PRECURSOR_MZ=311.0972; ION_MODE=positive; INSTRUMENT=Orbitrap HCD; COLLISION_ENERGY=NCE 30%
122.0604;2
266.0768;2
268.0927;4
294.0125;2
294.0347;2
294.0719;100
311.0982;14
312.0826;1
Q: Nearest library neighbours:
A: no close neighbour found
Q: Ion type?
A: [M+H]+
Q: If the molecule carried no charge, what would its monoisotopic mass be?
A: 310.0888
Q: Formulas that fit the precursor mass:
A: C13H12F6N2 (-1.8 ppm), C10H19ClF4N2S (+1.8 ppm), C16H14N4OS (+3.5 ppm); 30 CHNOPSFCl formulas within 5 ppm
Q: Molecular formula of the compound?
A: C16H14N4OS
Q: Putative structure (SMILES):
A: c1ncccc1-c1c2c(nc3sc(C(N)=O)c(N)c13)CCC2
